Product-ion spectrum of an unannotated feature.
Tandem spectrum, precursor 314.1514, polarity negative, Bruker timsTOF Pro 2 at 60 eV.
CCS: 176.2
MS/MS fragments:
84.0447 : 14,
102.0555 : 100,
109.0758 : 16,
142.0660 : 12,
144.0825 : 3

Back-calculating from [M-H]-, 314.1514 + 1.0073 yields a neutral mass of 315.1587 Da.
Mass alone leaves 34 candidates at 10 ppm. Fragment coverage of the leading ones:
C10H21N9OS -1.0 ppm, 100%
C17H21N3O3 +1.2 ppm, 100%
C13H17N9O +9.7 ppm, 100%
NOTE: C17H21N3O3 and C13H17N9O tie on coverage -> reporting C17H21N3O3 (+1.2 ppm, RDBE 9)
Breaking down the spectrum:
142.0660 C10H8N-, loss of C7H12N2O3
109.0758 C6H9N2-, loss of C11H11NO3
102.0555 C4H8NO2-, loss of C13H12N2O
84.0447 C4H6NO-, loss of C13H14N2O2
Candidate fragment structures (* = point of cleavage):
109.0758 *Cc1c(C)nn(*)c1C
102.0555 *NCCCC(=O)O
The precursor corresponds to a C17H21N3O3 species with structure c1(-n2nc(C)c(CC(=O)NCCCC(=O)O)c2C)ccccc1.
